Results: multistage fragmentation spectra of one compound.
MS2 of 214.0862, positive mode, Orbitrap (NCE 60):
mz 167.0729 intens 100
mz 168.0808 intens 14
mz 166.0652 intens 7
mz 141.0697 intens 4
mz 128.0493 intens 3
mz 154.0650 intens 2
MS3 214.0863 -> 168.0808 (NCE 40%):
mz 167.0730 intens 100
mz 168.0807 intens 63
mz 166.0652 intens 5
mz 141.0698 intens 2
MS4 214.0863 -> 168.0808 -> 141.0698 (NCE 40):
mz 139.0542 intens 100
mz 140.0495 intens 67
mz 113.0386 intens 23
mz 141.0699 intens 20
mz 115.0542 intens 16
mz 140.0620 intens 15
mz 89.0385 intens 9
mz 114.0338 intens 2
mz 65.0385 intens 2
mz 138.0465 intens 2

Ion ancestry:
C13H12NO2+ -(CH2O2)-> C12H10N+ -(CHN)-> C11H9+
- Precursor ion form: [M+H]+
- Best-fit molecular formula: C13H11NO2
- 2D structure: O=C(O)C1(c2nccc3ccccc23)CC1
